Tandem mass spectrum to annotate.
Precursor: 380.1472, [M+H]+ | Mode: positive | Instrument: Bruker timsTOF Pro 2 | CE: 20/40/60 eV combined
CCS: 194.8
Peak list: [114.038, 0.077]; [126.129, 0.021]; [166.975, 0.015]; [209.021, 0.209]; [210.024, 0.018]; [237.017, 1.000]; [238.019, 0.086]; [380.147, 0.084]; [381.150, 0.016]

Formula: C18H25N3O2S2
Smiles: CC(CO)N(CC1CCC1)C(=O)c1cc2sc(N3CCCC3)nc2s1
